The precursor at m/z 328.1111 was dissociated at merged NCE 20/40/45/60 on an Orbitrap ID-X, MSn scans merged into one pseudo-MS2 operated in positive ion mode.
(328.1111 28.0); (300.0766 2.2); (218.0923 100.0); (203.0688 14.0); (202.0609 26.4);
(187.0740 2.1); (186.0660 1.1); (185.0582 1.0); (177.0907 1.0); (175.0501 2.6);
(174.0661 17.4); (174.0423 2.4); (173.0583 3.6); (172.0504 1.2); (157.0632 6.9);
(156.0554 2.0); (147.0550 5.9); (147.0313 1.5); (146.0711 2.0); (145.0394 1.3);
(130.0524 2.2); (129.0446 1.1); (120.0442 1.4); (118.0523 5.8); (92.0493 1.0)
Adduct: [M+H]+
Formula: C17H17N3O2S
Smiles: CC1=C(C(=O)Nc2ccccc2)C(c2ccc(C)o2)NC(=S)N1
